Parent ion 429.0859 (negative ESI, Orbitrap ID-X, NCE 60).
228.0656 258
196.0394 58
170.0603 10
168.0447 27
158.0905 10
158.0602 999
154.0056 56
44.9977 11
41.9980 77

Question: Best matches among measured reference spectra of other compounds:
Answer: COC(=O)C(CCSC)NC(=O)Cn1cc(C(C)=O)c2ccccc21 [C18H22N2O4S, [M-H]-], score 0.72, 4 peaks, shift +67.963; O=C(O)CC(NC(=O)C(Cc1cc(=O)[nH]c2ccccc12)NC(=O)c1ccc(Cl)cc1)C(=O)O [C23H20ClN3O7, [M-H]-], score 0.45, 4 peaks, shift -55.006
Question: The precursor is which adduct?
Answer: [M+HCOO]-
Question: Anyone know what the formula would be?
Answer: C20H17ClN2O4
Question: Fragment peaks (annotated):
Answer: 228.0656 C13H10NO3-, 196.0394 C12H6NO2-, 41.9980 CNO-
Question: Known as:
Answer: Rebamipide methyl ester
Question: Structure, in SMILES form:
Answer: COC(=O)C(Cc1cc(=O)[nH]c2ccccc12)NC(=O)c1ccc(Cl)cc1
